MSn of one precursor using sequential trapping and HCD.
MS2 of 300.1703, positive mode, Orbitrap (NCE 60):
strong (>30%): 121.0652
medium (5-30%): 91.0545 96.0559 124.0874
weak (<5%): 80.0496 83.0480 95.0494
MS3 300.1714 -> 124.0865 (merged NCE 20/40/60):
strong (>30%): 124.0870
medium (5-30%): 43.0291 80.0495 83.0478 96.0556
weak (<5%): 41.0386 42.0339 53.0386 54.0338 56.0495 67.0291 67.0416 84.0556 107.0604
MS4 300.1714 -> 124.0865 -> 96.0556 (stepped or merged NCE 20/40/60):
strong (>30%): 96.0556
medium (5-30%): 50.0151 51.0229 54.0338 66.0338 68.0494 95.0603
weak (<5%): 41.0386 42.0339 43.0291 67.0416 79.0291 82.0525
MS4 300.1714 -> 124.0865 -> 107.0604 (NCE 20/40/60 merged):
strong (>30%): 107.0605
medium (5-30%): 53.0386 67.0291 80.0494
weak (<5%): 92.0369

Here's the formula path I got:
C17H22N3O2+ -(C11H12O2)-> C6H10N3+ -(C2H4)-> C4H6N3+
C17H22N3O2+ -(C11H12O2)-> C6H10N3+ -(H3N)-> C6H7N2+
- How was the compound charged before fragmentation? [M+H]+
- Proposed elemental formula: C17H21N3O2
- Structure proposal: c1c(NC(=O)C(C)Cc2ccc(OC)cc2)n[nH]c1C1CC1
